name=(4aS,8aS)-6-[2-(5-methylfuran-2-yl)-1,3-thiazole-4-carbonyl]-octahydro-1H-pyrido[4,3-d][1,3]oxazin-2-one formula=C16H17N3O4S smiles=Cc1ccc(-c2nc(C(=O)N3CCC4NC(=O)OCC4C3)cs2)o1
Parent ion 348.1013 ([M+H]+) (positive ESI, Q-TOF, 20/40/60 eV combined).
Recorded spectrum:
192.012 1.000 = C9H6NO2S+,
120.045 0.885 = C7H6NO+,
348.102 0.626 = C16H18N3O4S+,
164.017 0.145 = C8H6NOS+,
210.023 0.044,
275.085 0.032 = C14H15N2O2S+,
221.039 0.027 = C10H9N2O2S+,
107.037 0.025 = C6H5NO+
